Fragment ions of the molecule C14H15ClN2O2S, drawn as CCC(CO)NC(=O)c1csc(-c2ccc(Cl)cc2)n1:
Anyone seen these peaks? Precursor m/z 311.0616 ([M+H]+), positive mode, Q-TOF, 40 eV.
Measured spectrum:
138.0113:2 150.0111:16 159.0140:4[C9H5NS+] 166.9718:3 193.9829:45[C9H5ClNS+] 220.9942:25[C10H6ClN2S+] 221.9779:100[C10H5ClNOS+] 239.9887:6
